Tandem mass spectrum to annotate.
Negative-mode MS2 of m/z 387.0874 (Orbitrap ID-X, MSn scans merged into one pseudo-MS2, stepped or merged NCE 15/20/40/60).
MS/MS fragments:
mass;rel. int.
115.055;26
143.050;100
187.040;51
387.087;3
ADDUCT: [M-H]-
FORMULA: C23H16O6
SMILES: O=C(O)c1cc2ccccc2c(Cc2c(O)c(C(=O)O)cc3ccccc23)c1O
NAME: Pamoic acid
